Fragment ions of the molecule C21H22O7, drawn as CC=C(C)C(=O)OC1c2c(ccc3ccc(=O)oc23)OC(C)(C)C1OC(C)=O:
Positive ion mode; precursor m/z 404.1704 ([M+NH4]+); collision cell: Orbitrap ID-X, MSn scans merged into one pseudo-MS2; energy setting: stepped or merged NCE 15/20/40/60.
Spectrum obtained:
MZ 91.0542 INT 39 = C7H7+ / MZ 128.0621 INT 52 / MZ 147.0441 INT 29 = C9H7O2+ / MZ 171.0806 INT 17 = C12H11O+ / MZ 175.0391 INT 100 = C10H7O3+ / MZ 227.0707 INT 49 = C14H11O3+ / MZ 245.0812 INT 71 = C14H13O4+ / MZ 287.0917 INT 92 = C16H15O5+
